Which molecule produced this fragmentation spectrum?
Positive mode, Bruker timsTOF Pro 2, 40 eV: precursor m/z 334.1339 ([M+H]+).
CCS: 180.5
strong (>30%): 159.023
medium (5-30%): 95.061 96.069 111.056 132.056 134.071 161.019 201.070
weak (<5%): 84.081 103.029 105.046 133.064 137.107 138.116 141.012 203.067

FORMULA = C15H19N5O2S
SMILES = Cc1nn(C(C)C)c(C)c1S(=O)(=O)N(C)c1cc(C#N)ccn1
